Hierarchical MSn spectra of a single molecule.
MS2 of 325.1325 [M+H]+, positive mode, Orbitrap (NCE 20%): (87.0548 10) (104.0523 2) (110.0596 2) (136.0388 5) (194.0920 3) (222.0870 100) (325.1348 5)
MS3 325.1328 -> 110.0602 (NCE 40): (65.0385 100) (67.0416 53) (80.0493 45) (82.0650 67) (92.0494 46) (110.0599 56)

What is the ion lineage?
C14H21N4O3S+ -(C8H13N3O2S)-> C6H8NO+
Q: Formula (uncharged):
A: C14H20N4O3S
Q: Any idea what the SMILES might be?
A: O=C1NCCN1C(=O)NCC(c1ccco1)N1CCSCC1
